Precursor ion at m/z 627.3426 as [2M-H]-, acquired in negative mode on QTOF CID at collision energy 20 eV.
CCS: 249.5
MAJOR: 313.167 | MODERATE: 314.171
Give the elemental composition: C17H22N4O2.
